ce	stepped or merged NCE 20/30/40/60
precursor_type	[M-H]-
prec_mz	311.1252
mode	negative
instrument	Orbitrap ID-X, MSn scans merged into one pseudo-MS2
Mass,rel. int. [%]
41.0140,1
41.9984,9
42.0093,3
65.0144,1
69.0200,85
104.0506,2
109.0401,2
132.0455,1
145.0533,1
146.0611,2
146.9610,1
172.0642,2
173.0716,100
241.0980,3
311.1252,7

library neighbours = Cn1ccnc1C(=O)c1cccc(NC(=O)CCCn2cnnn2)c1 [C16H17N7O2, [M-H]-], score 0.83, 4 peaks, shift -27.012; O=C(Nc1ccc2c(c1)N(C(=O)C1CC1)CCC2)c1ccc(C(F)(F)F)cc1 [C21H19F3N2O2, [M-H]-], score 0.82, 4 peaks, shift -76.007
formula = C15H16N6O2
groups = amide, benzene ring, pyridine
smiles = Cc1cc(=O)[nH]c2cc(NC(=O)CCCn3cnnn3)ccc12
